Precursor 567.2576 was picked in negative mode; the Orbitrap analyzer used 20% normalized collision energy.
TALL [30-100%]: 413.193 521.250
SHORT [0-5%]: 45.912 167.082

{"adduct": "[M+HCOO]-", "formula": "C27H34N6O5", "neutral_losses": "CH2O2 (formic acid from the adduct) to 521.250", "smiles": "COc1cc2nc(N3CCN(C(=O)OCc4ccccc4)C(C(=O)NC(C)(C)C)C3)nc(N)c2cc1OC"}
